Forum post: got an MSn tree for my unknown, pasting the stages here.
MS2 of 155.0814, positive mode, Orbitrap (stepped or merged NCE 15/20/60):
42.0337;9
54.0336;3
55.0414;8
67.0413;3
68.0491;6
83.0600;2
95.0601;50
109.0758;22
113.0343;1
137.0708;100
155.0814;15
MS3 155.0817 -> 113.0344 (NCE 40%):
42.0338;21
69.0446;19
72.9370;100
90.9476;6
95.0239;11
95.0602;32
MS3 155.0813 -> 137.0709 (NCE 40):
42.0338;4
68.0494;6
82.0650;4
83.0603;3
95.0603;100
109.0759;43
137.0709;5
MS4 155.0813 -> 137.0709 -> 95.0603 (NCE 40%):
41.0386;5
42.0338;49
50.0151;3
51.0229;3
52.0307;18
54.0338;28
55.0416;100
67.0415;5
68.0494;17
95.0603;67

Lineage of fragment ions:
C7H11N2O2+ -(C3H6)-> C4H5N2O2+
C7H11N2O2+ -(H2O)-> C7H9N2O+ -(C2H2O)-> C5H7N2+
{"adduct": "[M+H]+", "formula": "C7H10N2O2", "smiles": "C(Cc1ccn(C)n1)C(=O)O"}
